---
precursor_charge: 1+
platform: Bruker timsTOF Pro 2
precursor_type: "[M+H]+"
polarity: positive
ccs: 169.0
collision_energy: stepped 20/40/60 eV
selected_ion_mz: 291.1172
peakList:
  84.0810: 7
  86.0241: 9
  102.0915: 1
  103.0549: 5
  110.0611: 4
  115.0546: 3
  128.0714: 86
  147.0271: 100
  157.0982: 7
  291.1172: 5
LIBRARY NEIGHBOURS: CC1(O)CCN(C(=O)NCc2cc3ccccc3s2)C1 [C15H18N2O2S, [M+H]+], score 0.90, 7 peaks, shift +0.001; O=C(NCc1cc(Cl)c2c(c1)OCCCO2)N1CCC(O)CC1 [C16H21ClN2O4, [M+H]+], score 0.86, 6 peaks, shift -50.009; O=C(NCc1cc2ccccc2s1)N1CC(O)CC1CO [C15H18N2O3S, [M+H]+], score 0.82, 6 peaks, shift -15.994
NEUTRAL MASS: 290.1089
FORMULA: C15H18N2O2S
FRAGMENTS: 157.0982 C7H13N2O2+, 147.0271 C9H7S+, 128.0714 C6H10NO2+, 86.0241 C3H4NO2+, 84.0810 C5H10N+
SMILES: CC1CC(O)CN1C(=O)NCc1cc2ccccc2s1
